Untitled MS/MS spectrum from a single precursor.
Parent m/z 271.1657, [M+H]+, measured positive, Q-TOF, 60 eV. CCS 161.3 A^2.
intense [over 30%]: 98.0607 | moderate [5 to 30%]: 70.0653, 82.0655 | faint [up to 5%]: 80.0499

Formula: C13H22N2O4
Groups: amide, lactam, methoxy, pyrrolidine
Smiles: COCC1CC(OC)CN1C(=O)C1CCC(=O)N1C
